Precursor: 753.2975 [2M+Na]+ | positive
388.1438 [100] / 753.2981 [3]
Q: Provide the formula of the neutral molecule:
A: C21H20FN3O2
Q: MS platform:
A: Bruker timsTOF Pro 2
Q: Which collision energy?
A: 20 eV
Q: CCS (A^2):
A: 279.9
